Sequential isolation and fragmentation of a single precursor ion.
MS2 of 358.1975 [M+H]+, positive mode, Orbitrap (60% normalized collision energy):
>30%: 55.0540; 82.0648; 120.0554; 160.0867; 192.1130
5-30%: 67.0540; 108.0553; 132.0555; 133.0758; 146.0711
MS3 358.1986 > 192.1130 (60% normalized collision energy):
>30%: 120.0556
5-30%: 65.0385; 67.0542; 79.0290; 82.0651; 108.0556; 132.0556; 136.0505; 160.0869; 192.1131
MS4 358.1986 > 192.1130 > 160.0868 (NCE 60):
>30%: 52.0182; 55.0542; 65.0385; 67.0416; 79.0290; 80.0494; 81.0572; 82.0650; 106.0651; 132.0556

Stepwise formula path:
C17H24N7O2+ -(C7H10N4O)-> C10H14N3O+ -(CH4O)-> C9H10N3+
Formula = C17H23N7O2
Smiles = COC1CC(CNC(=O)c2cn(CC3CC3)nn2)N(c2ccncn2)C1
